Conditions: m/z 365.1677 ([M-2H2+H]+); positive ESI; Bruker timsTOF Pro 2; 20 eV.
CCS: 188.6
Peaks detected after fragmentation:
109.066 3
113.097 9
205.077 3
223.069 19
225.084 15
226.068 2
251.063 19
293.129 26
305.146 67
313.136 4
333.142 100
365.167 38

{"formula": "C19H26F2N2O3", "smiles": "COC1(C(=O)NC2CCN(c3ccccc3OC(F)F)C2)CCCCC1"}
